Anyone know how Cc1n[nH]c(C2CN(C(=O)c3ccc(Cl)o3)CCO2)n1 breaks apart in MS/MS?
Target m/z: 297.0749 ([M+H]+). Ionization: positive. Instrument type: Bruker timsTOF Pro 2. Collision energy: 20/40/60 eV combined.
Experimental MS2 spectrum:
strong (>30%): 128.9743 [C5H2ClO2+] 297.0757 [C12H14ClN4O3+]
medium (5-30%): 172.0168 [C7H7ClNO2+] 195.0885 [C8H11N4O2+] 72.9841 [C3H2Cl+] 226.0384 214.0271 [C9H9ClNO3+] 127.9903 [C5H3ClNO+] 126.0667 [C5H8N3O+] 100.9792 [C4H2ClO+]
weak (<5%): 134.0718 [C7H8N3+]
Collision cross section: 163.1
